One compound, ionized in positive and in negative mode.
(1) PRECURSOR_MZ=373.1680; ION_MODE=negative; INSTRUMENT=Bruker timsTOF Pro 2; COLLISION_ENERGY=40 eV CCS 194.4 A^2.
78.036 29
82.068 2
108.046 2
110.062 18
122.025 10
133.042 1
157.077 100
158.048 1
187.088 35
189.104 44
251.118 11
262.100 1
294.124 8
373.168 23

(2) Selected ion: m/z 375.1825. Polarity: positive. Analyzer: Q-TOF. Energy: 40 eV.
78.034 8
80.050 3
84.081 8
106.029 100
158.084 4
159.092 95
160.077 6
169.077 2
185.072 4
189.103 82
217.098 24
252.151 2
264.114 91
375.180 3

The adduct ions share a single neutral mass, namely 374.1753 from 373.1680 as [M-H]-; 374.1752 from 375.1825 as [M+H]+.
Which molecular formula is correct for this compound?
C22H22N4O2
For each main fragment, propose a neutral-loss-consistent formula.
from the [M+H]+ precursor, 264.114 C16H14N3O+; 217.098 C12H13N2O2+; 189.103 C11H13N2O+; 159.092 C10H11N2+; 106.029 C6H4NO+
What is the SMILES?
Cc1ccc(NC(=O)C2CCCCN2C(=O)c2cccnc2)c2cccnc12
Structure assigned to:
N-(8-methylquinolin-5-yl)-1-(pyridine-3-carbonyl)piperidine-2-carboxamide
